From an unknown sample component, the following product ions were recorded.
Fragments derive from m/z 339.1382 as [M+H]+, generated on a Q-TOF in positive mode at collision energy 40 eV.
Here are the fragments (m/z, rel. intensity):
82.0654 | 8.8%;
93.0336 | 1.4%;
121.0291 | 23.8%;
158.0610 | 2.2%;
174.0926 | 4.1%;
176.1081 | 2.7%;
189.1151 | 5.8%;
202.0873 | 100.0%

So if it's [M+H]+, the molecule itself is 339.1382 - 1.0073 = 338.1309 Da.
formula_candidates=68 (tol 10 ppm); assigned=C16H22N2O4S; error=+2.6 ppm; rdbe=7
Explaining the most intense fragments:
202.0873 C12H12NO2+, loss of C4H11NO2S
189.1151 C12H15NO+, loss of C4H8NO3S
174.0926 C11H12NO+, loss of C5H11NO3S
82.0654 C5H8N+, loss of C11H15NO4S
Assign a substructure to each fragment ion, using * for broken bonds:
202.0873 *C(=O)c1ccc(N2CCCCC2=O)cc1
174.0926 *c1ccc(N2CCCCC2=O)cc1
The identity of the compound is c1cc(N2CCCCC2=O)ccc1C(=O)NCCS(=O)(=O)CC, formula C16H22N2O4S.
